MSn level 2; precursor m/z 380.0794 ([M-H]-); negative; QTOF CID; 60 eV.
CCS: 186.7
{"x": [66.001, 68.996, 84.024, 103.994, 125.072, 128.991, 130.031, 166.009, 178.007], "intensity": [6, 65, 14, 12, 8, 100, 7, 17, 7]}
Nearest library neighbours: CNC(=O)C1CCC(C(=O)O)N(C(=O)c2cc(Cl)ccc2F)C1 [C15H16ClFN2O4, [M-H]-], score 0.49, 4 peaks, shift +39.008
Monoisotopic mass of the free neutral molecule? 381.0867
Formula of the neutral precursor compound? C15H16ClF4N3O2
Total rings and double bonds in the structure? 7
Give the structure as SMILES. O=C(CN1CCN(C(=O)c2cc(Cl)ccc2F)CC1)NCC(F)(F)F
